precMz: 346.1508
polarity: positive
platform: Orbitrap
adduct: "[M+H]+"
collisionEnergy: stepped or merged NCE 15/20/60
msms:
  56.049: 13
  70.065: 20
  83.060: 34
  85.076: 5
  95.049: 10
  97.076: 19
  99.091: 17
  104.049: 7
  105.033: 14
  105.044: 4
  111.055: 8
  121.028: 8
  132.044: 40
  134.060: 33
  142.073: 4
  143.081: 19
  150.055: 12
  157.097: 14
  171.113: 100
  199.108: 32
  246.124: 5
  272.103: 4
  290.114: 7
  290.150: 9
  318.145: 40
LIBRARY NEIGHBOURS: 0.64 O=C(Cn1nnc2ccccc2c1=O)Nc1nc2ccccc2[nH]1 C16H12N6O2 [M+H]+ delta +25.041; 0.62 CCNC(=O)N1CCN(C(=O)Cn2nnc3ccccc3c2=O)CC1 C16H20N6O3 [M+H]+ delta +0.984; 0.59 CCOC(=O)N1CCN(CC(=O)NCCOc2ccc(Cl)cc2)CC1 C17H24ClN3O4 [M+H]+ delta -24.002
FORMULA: C16H19N5O4
FRAGMENTS: 199.108 C9H15N2O3+; 171.113 C8H15N2O2+; 83.060 C4H7N2+
RDBE: 10
SMILES: CCOC(=O)N1CCN(C(=O)Cn2nnc3ccccc3c2=O)CC1
